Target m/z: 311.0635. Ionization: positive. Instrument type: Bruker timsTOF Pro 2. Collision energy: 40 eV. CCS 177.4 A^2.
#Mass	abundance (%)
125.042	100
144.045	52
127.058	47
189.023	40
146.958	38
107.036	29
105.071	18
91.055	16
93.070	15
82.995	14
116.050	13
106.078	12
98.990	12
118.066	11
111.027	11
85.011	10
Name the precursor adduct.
[M+H]+
Monoisotopic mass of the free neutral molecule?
310.0558
Which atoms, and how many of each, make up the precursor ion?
C12H15N4O2S2+
Any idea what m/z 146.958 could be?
C4H3O2S2+
What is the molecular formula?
C12H14N4O2S2
What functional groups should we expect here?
aniline nitrogen, nitrile, sulfonamide, thiophene, pyrazole
Enter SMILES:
c1(S(=O)(=O)Nc2[nH]ncc2C#N)ccc(C(C)(C)C)s1
